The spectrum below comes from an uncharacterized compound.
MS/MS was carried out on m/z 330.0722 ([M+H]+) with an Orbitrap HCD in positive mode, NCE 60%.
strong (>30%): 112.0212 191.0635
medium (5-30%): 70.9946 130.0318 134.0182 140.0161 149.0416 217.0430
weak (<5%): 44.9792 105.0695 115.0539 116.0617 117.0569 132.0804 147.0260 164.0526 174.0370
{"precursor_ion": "C16H16N3OS2+", "fragments": "217.0430 C11H9N2OS+; 191.0635 C10H11N2S+; 140.0161 C6H6NOS+; 112.0212 C5H6NS+", "formula": "C16H15N3OS2", "smiles": "Cc1nc(CC(=O)Nc2nc(-c3ccccc3)c(C)s2)cs1", "name": "2-(2-METHYL-1,3-THIAZOL-4-YL)-N-(5-METHYL-4-PHENYL-1,3-THIAZOL-2-YL)ACETAMIDE"}
